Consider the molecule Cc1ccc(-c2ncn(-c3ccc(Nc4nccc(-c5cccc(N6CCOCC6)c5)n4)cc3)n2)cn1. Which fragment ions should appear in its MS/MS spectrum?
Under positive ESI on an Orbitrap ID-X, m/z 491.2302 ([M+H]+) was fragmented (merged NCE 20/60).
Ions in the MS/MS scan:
strong (>30%): 119.060 136.087 329.152 491.230 [C28H27N8O+]
medium (5-30%): 144.081 [C10H10N+] 158.071 171.092 185.082 [C10H9N4+] 287.130 [C18H15N4+] 312.125 445.190 [C26H21N8+] 447.205 [C26H23N8+]
